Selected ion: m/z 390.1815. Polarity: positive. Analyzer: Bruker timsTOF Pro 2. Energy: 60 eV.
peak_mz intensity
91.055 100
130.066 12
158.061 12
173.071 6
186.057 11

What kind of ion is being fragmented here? [M+H]+. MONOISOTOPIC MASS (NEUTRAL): 389.1739. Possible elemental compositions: C23H23N3O3 (+0.7 ppm), C10H22F3N9O4 (-1.2 ppm), C13H24FN9O2S (-4.0 ppm), C15H32FNO5S2 (+9.3 ppm); 93 CHNOPSFCl formulas within 10 ppm. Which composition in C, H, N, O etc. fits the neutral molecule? C23H23N3O3. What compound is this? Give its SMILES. N12C(=O)CCC1(C(=O)NCC(=C)C)N(Cc1ccccc1)C(=O)c1ccccc12.
